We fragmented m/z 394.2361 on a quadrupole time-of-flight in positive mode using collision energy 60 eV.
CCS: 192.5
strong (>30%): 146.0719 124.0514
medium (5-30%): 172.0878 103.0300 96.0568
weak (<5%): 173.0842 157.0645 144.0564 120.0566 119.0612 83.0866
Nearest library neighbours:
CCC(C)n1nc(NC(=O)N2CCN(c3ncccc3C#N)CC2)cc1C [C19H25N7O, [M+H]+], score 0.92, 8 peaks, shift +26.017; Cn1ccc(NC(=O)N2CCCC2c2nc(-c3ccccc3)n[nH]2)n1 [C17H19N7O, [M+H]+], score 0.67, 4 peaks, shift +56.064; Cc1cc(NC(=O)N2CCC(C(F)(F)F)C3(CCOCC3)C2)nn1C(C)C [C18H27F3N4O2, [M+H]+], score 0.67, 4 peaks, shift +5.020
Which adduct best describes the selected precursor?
[M+H]+
Possible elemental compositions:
C19H36ClNO5 (+1.6 ppm), C21H27N7O (+2.8 ppm), C15H32FN7O2S (-8.6 ppm); 45 CHNOPSFCl formulas within 10 ppm
Formula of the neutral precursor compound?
C21H27N7O
Peak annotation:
146.0719 C8H8N3+, 124.0514 C5H6N3O+, 96.0568 C4H6N3+
SMILES:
Cc1cc(NC(=O)N2CCN(c3ccc(C#N)cn3)CC2)nn1C1CCCCC1
